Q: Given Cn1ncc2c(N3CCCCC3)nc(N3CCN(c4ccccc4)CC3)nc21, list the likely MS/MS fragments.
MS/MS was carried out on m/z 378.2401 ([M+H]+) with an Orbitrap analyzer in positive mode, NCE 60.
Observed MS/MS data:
#1 118.0646 : 3 [C8H8N+]
#2 120.0805 : 7 [C8H10N+]
#3 148.0616 : 5 [C6H6N5+]
#4 168.0679 : 5
#5 203.1037 : 4 [C9H11N6+]
#6 233.1509 : 3 [C11H17N6+]
#7 259.1665 : 100 [C13H19N6+]
#8 285.1824 : 5 [C15H21N6+]
